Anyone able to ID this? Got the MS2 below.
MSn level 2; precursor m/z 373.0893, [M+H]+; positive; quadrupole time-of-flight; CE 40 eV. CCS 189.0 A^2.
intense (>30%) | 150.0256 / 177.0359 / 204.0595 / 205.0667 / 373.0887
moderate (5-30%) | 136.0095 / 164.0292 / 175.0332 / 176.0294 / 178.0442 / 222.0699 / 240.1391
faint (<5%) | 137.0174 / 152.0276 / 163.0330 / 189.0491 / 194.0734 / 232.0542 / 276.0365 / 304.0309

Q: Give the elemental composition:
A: C18H17ClN4OS
Q: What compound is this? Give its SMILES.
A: Cc1ccc(Cl)c(NC(=O)C2CCCN2c2ncnc3sccc23)c1
